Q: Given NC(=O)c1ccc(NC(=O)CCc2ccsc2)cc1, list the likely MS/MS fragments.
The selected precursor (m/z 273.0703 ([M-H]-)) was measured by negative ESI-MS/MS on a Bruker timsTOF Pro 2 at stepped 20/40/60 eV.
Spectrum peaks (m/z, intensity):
92.0507 (33), 96.0038 (11), 111.0279 (18), 117.0464 (19), 132.0468 (3), 135.0565 (43), 161.0358 (9), 175.0515 (6), 273.0708 (100)
